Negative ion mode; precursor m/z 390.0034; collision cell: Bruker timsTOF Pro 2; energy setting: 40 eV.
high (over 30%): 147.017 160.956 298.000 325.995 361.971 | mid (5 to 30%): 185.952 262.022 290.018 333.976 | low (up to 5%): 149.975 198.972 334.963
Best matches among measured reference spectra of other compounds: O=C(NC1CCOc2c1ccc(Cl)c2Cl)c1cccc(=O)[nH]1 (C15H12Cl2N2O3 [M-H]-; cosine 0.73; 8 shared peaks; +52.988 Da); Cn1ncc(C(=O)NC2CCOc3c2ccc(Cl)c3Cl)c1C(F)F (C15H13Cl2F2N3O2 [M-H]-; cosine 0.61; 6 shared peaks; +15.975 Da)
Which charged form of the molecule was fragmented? [M-H]-
Formula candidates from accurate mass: C13H11F2N3O5S2 (-0.4 ppm), C15H10Cl2F3N3O2 (+1.2 ppm), C10H8Cl2F5N7 (-8.1 ppm); 197 CHNOPSFCl formulas within 10 ppm
Give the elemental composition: C15H10Cl2F3N3O2
Fragment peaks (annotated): 361.971 C13H5Cl2F3N3O2-; 325.995 C13H4ClF3N3O2-; 147.017 C5H2F3N2-
Structure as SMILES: O=C(NC1CCOc2c1ccc(Cl)c2Cl)c1cnc(C(F)(F)F)nc1
